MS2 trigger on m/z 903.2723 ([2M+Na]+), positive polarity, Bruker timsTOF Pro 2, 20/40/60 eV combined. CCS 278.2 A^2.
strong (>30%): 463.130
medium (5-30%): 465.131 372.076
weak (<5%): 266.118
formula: C23H24N2O5S
fragments: 463.130 C23H24N2NaO5S+
groups: amide; methoxy; aniline nitrogen; sulfonamide; benzene ring
name: N-{[4-(benzyloxy)-3-methoxyphenyl]methyl}-2-methanesulfonamidobenzamide
smiles: c1cccc(NS(C)(=O)=O)c1C(=O)NCc1ccc(OCc2ccccc2)c(OC)c1
